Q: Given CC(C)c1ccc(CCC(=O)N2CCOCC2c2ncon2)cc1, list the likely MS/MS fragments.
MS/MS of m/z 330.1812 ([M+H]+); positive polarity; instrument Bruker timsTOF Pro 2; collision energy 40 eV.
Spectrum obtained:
mz 86.0604 intens 100 C4H8NO+
mz 133.0653 intens 93 C9H9O+
mz 133.1016 intens 34 C10H13+
mz 105.0702 intens 19 C8H9+
mz 147.1170 intens 9 C11H15+
mz 156.0767 intens 8 C6H10N3O2+
mz 91.0547 intens 6 C7H7+
mz 115.0547 intens 2 C9H7+
CCS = 180.5
